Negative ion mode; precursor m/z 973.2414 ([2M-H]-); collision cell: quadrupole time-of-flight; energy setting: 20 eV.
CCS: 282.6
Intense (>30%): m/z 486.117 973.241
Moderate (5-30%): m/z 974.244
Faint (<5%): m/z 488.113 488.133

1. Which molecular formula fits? C23H25N3O5S2
